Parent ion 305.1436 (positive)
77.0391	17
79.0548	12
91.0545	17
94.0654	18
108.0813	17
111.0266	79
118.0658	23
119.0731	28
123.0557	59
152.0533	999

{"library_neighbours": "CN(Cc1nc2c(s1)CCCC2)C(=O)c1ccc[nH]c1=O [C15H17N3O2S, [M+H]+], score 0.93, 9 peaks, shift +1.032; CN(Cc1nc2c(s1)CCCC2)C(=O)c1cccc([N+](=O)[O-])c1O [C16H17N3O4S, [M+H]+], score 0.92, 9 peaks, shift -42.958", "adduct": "[M+H]+", "formula": "C15H20N4OS", "groups": "amide, pyrazole, thiazole", "smiles": "C(c1nc2c(s1)CCCC2)N(C)C(=O)c1cc(C)nn1C", "instrument": "Bruker timsTOF Pro 2", "collision_energy": "40 eV", "ccs": "175.6"}
